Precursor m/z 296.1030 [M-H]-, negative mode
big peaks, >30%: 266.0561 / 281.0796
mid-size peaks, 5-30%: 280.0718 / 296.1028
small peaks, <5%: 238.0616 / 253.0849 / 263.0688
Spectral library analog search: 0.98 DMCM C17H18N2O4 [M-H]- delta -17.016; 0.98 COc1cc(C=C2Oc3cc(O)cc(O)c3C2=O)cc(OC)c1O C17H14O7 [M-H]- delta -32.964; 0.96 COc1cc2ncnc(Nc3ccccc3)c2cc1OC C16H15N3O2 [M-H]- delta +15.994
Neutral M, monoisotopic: 297.1113
Candidate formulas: C10H16N7O2P (-0.1 ppm), C11H24ClN3S2 (+0.9 ppm), C16H15N3O3 (-3.6 ppm), C9H20N3O6P (+4.4 ppm); 17 CHNOPSFCl formulas within 5 ppm
Provide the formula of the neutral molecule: C16H15N3O3
Peak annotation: 281.0796 C15H11N3O3-; 280.0718 C15H10N3O3-; 266.0561 C14H8N3O3-; 238.0616 C13H8N3O2-
Compute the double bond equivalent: 11
Can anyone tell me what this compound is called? JANEX-1
Canonical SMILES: COc1cc2ncnc(Nc3ccc(O)cc3)c2cc1OC
Instrument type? Orbitrap ID-X
Energy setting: NCE 30
